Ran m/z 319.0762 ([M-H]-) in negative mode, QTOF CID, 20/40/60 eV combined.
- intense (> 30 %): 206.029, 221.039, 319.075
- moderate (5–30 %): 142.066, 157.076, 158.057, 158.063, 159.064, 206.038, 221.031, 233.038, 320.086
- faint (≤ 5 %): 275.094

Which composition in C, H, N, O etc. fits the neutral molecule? C15H16N2O4S
Substructures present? carboxylic acid; sulfonamide; benzene ring; pyridine
Annotation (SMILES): C(=O)(O)C1CC(NS(=O)(=O)c2cccc3cc(C)cnc23)C1
